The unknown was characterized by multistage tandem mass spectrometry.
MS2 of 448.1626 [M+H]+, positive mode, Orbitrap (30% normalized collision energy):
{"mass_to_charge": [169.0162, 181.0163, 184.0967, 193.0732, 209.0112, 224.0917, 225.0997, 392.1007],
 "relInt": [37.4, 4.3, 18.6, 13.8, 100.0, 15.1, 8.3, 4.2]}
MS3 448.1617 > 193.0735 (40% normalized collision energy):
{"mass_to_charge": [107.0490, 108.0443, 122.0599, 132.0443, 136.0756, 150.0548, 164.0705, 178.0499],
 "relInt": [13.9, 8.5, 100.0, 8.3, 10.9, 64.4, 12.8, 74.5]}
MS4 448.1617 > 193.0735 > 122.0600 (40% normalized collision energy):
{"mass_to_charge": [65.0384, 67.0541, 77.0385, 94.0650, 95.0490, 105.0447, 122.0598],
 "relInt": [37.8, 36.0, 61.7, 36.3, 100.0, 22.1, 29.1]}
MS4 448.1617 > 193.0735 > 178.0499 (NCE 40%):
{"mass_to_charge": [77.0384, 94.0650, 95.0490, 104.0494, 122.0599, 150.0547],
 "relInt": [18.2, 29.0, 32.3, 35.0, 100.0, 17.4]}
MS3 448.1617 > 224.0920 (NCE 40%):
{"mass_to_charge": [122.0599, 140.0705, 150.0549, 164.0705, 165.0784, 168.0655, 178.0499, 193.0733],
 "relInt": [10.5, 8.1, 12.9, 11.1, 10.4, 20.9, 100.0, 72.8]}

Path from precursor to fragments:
C22H27ClN3O5+ -(C11H13ClN2O)-> C11H14NO4+
- Deduce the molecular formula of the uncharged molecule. C22H26ClN3O5
- Best-matching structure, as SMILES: COc1cc(NC(=O)Cn2c3ccc(Cl)cc3c(=O)n2C(C)(C)C)cc(OC)c1OC
